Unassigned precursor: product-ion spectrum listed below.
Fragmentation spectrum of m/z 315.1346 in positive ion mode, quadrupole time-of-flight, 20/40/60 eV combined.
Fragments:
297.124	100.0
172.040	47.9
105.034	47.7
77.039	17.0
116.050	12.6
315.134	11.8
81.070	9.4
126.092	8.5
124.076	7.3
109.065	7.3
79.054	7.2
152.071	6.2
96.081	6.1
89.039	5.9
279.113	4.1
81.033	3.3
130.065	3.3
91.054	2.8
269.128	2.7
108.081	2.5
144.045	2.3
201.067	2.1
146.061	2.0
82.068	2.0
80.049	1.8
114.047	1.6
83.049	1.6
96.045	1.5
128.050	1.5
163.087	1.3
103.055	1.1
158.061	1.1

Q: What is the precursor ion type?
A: [M+H]+
Q: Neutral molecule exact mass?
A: 314.1267
Q: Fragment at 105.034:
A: C7H5O+
Q: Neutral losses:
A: H2O (water) to 297.124
Q: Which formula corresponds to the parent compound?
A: C17H18N2O4
Q: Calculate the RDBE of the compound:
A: 10
Q: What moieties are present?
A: carboxylic acid; amide; benzene ring; piperidine
Q: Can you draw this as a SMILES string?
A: O=C(O)CC1CCCN(C(=O)c2cc(-c3ccccc3)on2)C1
